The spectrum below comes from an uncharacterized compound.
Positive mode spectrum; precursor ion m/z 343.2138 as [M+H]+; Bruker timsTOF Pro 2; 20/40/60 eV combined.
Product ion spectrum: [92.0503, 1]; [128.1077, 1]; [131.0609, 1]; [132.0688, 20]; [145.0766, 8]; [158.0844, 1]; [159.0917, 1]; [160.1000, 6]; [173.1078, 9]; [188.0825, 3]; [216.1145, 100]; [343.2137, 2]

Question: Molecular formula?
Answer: C19H26N4O2
Question: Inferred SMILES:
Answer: CCn1c(CCNC(=O)N2CCC3(CCO3)CC2)nc2ccccc21
